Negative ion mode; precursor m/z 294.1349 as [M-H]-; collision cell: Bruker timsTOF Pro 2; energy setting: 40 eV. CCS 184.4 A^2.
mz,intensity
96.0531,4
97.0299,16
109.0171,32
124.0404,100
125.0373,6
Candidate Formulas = C15H21NO5 (+0.7 ppm), C16H25NS2 (-2.3 ppm), C9H22N5O4P (+4.2 ppm), C13H20F3NO3 (+9.0 ppm); 19 CHNOPSFCl formulas within 10 ppm
Formula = C15H21NO5
Smiles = CCOC1CC(N(C)C(=O)c2ccc(C(=O)O)o2)C1(C)C
